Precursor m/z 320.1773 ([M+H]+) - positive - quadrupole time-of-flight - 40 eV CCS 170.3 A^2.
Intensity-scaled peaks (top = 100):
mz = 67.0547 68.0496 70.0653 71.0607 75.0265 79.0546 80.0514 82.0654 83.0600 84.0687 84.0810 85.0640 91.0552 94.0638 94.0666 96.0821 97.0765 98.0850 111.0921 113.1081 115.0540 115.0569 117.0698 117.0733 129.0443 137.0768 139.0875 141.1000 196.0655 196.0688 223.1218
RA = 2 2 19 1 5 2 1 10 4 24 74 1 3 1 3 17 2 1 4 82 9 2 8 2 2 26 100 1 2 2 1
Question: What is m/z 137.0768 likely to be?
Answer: C9H10F+
Question: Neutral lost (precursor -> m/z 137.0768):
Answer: C8H13N3O2
Question: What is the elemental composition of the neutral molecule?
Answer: C17H22FN3O2
Question: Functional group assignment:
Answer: lactam; urea; benzene ring; piperazine; aryl fluoride
Question: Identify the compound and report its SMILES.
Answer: Cc1cc(F)ccc1CCNC(=O)N1CCN(C2CC2)C(=O)C1
